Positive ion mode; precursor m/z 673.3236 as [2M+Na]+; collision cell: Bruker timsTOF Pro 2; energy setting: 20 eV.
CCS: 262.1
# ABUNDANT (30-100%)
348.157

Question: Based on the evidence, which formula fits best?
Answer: C20H23NO3
Question: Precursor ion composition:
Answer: C40H46N2NaO6+
Question: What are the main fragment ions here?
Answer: 348.157 C20H23NNaO3+
